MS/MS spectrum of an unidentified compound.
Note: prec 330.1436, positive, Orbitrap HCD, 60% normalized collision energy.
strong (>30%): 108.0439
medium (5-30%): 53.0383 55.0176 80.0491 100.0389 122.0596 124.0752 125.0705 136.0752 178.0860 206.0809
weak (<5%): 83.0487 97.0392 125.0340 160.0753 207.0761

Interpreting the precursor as [M+H]+ gives M = 330.1436 - 1.0073, i.e. 329.1363 Da.
With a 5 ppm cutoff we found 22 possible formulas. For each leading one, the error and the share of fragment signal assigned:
C11H20N7O3P -0.6 ppm, 100%
C10H16FN9O3 +0.9 ppm, 100%
C12H20ClN7O2 -1.1 ppm, 100%
C17H19N3O4 -3.7 ppm, 100%
Rather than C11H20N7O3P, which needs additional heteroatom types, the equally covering C17H19N3O4 is selected (-3.7 ppm, RDBE 10).
Identify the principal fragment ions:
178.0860 C10H12NO2+, loss of C7H8N2O2
125.0705 C6H9N2O+, loss of C11H11NO3
124.0752 C7H10NO+, loss of C10H10N2O3
122.0596 C7H8NO+, loss of C10H12N2O3
108.0439 C6H6NO+, loss of C11H14N2O3
55.0176 C3H3O+, loss of C14H17N3O3
53.0383 C4H5+, loss of C13H15N3O4
Q: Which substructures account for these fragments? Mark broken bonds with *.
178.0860 *CCC(=O)Nc1ccc(OC)cc1
125.0705 *NN=Cc1ccc(C)o1
124.0752 *Nc1ccc(OC)cc1
122.0596 *Nc1ccc(OC)cc1
The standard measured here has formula C17H19N3O4 and structure COc1ccc(NC(=O)CCC(=O)NN=Cc2ccc(C)o2)cc1.
